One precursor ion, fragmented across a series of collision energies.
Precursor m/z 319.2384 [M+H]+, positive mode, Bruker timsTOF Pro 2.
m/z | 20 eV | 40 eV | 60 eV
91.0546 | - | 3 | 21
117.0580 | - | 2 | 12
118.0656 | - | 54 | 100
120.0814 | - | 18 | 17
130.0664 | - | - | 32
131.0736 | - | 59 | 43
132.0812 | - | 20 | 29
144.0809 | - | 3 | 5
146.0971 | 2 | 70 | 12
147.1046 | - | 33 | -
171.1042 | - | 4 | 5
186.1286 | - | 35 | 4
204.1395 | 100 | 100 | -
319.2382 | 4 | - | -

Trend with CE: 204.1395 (C13H18NO+) dominant early, 118.0656 (C8H8N+) dominant late.
Fragments	204.1395 C13H18NO+; 186.1286 C13H16N+; 147.1046 C10H13N+; 146.0971 C10H12N+; 132.0812 C9H10N+; 131.0736 C9H9N+; 130.0664 C9H8N+; 120.0814 C8H10N+
Formula	C19H30N2O2
Smiles	CC1CN(c2ccccc2CNC2CCCC2CO)CC(C)O1
Name	[2-({[2-(2,6-dimethylmorpholin-4-yl)phenyl]methyl}amino)cyclopentyl]methanol
